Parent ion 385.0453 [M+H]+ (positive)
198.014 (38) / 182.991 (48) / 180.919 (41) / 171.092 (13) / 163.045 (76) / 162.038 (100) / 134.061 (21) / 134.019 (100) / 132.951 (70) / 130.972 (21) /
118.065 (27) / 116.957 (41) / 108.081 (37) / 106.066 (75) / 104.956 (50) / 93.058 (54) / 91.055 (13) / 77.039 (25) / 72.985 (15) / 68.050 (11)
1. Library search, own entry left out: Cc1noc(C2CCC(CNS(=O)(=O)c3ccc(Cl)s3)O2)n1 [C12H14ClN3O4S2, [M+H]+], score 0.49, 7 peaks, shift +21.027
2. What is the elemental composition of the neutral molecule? C16H17ClN2O3S2
3. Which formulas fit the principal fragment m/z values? 180.919 C4H2ClO2S2+, 116.957 C4H2ClS+, 108.081 C7H10N+, 106.066 C7H8N+, 93.058 C6H7N+
4. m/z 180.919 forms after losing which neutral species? C12H16N2O
5. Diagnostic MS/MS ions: 77.039 = phenyl
6. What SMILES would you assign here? CN(C(=O)C1CCN(S(=O)(=O)c2sccc2Cl)C1)c1ccccc1
7. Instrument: Bruker timsTOF Pro 2
8. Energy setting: 60 eV
9. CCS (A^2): 182.4
